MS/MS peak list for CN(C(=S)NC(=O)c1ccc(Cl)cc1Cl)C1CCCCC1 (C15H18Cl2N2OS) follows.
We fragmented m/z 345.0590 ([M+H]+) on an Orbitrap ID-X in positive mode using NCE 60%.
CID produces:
strong (>30%): 74.0053 [C2H4NS+] 172.9554 [C7H3Cl2O+]
medium (5-30%): 55.0538 [C4H7+] 83.0849 [C6H11+] 189.9821 [C7H6Cl2NO+]
weak (<5%): 44.0127 [CH2NO+]
